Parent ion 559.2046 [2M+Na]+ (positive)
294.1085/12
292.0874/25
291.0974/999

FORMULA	C13H12N6O
FRAGMENTS	291.0974 C13H12N6NaO+
INSTRUMENT	Bruker timsTOF Pro 2
COLLISION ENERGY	20 eV
CCS	249.8
